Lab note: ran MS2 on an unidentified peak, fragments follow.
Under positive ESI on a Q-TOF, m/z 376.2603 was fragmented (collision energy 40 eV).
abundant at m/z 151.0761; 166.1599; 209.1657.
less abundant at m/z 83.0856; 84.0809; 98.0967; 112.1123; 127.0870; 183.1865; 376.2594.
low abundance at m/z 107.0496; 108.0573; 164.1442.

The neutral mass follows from [M+H]+ as 376.2603 - 1.0073 = 375.2530 Da.
Q: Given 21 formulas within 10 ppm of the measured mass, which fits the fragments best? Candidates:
C14H33N9OS +0.4 ppm, 100%
C21H33N3O3 +2.2 ppm, 100%
C15H34N7O2P +5.0 ppm, 100%
Candidate C21H33N3O3 preferred (+2.2 ppm, RDBE 7); candidates such as C14H33N9OS achieve the same coverage only with more heteroatom kinds.
With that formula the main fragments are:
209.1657 C12H21N2O+, loss of C9H13NO2
183.1865 C11H23N2+, loss of C10H11NO3
166.1599 C11H20N+, loss of C10H14N2O3
151.0761 C9H11O2+, loss of C12H23N3O
127.0870 C6H11N2O+, loss of C15H23NO2
98.0967 C6H12N+, loss of C15H22N2O3
84.0809 C5H10N+, loss of C16H24N2O3; tetrahydropyridinium (piperidine type)
The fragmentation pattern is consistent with C(NC(=O)NC1CCN(CC2CCCC2)CC1)c1ccc(OC)c(OC)c1, formula C21H33N3O3.
